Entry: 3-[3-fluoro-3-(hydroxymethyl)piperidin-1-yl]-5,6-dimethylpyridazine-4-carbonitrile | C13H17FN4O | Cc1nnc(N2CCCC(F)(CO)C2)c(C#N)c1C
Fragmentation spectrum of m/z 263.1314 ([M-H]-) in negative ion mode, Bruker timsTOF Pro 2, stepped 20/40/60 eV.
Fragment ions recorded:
(146.072,2) (147.066,15) (197.084,3) (213.114,5) (225.114,3)
(243.125,100) (263.132,8)
Collision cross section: 158.5
